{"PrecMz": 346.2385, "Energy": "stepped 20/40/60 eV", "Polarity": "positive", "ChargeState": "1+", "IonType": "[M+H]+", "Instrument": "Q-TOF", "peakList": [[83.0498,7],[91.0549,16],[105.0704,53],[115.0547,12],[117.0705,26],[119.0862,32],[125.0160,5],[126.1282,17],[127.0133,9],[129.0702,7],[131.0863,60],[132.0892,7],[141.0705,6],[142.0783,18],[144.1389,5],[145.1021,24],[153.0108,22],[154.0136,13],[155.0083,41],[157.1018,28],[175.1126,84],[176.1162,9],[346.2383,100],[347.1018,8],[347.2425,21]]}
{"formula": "C21H31NO3", "smiles": "C1CN(C(=O)C2(c3ccccc3C)CCOCC2)CC(C)(C)CC1O", "name": "6,6-dimethyl-1-[4-(2-methylphenyl)oxane-4-carbonyl]azepan-4-ol"}
